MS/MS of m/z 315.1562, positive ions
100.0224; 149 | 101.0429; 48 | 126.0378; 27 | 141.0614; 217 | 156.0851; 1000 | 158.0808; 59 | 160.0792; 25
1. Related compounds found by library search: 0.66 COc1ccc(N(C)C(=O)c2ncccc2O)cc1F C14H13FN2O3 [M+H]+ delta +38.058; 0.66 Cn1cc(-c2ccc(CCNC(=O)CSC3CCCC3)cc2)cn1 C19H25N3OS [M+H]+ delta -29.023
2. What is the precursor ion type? [M+H]+
3. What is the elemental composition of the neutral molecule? C15H26N2OS2
4. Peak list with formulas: 156.0851 C8H14NS+; 141.0614 C7H11NS+; 100.0224 C4H6NS+
5. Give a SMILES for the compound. Cc1nc(C(C)(C)C)sc1C(C)NCC1(O)CCSC1
6. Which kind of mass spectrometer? Bruker timsTOF Pro 2
7. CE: 40 eV
8. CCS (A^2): 179.5
